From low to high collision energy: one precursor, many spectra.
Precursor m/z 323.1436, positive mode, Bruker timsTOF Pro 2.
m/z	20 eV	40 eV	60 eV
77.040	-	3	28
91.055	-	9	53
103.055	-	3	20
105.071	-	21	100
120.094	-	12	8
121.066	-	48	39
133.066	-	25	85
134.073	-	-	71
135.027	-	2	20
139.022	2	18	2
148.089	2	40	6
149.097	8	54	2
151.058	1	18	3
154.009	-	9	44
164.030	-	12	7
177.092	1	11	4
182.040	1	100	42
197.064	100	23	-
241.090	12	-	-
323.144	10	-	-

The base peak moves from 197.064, C10H13O2S+, at the lowest energy to 105.071, C8H9+, at the highest.
adduct	[M+H]+
fragments	241.090 C12H17O3S+, 197.064 C10H13O2S+, 182.040 C9H10O2S+, 164.030 C9H8OS+, 154.009 C7H6O2S+, 151.058 C9H11S+, 149.097 C10H13O+, 148.089 C10H12O+
formula	C16H22N2O3S
smiles	CCOc1ccc(S(=O)(=O)n2ccc(C)n2)cc1C(C)(C)C
